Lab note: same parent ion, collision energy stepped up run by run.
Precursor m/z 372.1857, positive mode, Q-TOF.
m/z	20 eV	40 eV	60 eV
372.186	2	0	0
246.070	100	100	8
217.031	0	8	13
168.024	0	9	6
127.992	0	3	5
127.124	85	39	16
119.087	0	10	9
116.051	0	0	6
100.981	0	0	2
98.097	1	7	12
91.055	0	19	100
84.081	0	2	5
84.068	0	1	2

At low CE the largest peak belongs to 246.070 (C12H12N3OS+); by high CE, 91.055 (C7H7+) is largest.
adduct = [M+H]+
fragments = 246.070 C12H12N3OS+; 217.031 C10H7N3OS+; 127.124 C7H15N2+; 119.087 C9H11+; 98.097 C6H12N+; 91.055 C7H7+
formula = C19H25N5OS
smiles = n1nc(NC(=O)N2CCN(C3CC3)CC2)sc1C(CC)c1ccccc1
